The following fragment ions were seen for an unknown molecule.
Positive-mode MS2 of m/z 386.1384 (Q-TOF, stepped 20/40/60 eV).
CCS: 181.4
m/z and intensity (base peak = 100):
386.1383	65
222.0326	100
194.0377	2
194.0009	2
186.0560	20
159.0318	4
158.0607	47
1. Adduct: [M+H]+
2. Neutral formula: C19H20ClN5O2
3. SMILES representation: O=C(c1ccc(Cl)c(N2CCCC2=O)c1)N1CCN(c2cnccn2)CC1
